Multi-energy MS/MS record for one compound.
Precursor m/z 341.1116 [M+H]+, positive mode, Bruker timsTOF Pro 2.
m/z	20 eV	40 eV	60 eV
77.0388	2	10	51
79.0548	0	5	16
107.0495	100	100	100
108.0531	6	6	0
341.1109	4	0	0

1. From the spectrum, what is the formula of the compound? C16H15F3N2O3
2. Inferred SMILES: CN(Cc1cccc(O)c1)C(=O)c1cccc(OCC(F)(F)F)n1
